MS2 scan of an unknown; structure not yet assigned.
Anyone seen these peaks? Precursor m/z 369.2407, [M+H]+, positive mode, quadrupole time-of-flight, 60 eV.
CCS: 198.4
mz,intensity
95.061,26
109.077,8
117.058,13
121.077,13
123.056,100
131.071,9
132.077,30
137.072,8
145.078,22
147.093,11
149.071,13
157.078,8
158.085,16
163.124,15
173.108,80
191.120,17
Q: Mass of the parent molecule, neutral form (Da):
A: 368.2325
Q: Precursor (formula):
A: C20H29N6O+
Q: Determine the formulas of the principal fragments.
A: 173.108 C11H13N2+, 123.056 C6H7N2O+, 95.061 C5H7N2+
Q: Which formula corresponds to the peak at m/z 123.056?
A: C6H7N2O+
Q: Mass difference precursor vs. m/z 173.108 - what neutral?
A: C9H16N4O
Q: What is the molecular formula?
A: C20H28N6O
Q: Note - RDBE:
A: 10
Q: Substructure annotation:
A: amide; pyrazole
Q: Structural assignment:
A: Cn1cc(C(=O)NCc2nnc(C3CC3)n2C2CC2)c(C2CCCCC2)n1
